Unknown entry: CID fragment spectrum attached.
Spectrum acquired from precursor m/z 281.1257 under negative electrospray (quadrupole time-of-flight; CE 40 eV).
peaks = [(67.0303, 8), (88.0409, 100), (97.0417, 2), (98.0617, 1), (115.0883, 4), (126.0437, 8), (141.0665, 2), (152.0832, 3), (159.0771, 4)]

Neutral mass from [M-H]-: 281.1257 + 1.0073 = 282.1330 Da.
Exam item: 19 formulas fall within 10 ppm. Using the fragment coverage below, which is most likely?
C12H18N4O4 +0.6 ppm, 100%
C10H23N2O5P -5.3 ppm, 100%
C11H21F2N2O2P +7.5 ppm, 100%
Equal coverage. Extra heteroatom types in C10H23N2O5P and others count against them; C12H18N4O4 stands (+0.6 ppm, RDBE 6).
Interpretation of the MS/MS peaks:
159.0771 C6H11N2O3-, loss of C6H6N2O
152.0832 C7H10N3O-, loss of C5H7NO3
126.0437 C5H6N2O2-, loss of C7H11N2O2
115.0883 C5H11N2O-, loss of C7H6N2O3
88.0409 C3H6NO2-, loss of C9H11N3O2
67.0303 C3H3N2-, loss of C9H14N2O4
Portions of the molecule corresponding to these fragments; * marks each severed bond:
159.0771 *N(C)CC(=O)NC(C)C(=O)O
152.0832 *N(C)C(=O)C(C)n1cccn1
115.0883 *C(C)NC(=O)CN(*)C
88.0409 *NC(C)C(=O)O
All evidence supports C12H18N4O4 with the connectivity CC(NC(=O)CN(C)C(=O)C(C)n1cccn1)C(=O)O.
